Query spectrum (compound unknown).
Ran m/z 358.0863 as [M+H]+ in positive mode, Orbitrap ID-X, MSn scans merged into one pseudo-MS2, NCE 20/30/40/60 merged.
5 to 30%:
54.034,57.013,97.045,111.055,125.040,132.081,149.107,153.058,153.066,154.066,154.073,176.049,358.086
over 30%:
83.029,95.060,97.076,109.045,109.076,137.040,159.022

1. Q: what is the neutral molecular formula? C14H16FN3O5S
2. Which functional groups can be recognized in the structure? carboxylic acid; sulfonamide; benzene ring; pyrazole; aryl fluoride
3. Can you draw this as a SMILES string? Cc1cnn(C)c1S(=O)(=O)NCC(Oc1ccc(F)cc1)C(=O)O
